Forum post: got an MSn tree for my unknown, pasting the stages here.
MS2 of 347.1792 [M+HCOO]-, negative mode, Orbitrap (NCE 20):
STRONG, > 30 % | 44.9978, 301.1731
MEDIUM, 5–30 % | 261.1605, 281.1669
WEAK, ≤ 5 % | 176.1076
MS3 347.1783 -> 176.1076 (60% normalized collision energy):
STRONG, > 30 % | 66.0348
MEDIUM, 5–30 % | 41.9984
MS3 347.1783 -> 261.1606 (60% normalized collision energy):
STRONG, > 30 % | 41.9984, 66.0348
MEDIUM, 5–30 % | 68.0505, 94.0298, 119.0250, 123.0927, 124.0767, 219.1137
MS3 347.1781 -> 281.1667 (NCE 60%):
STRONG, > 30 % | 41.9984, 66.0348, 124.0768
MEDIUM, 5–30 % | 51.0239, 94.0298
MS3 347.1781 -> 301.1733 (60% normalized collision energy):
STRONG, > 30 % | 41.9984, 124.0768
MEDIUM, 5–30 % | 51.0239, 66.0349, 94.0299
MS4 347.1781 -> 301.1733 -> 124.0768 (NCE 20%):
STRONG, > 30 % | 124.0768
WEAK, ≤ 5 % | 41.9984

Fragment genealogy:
C16H25F2N2O4- -(C5H11F2NO3)-> C11H14NO-
C16H25F2N2O4- -(CH4F2O2)-> C15H21N2O2-
C16H25F2N2O4- -(CH3FO2)-> C15H22FN2O2-
C16H25F2N2O4- -(CH2O2)-> C15H23F2N2O2- -(C8H13F2NO)-> C7H10NO-
Formula: C15H24F2N2O2
Smiles: C1(C)C(C(=O)NC2CCCC(C(=O)NC(C)C)C2)C1(F)F
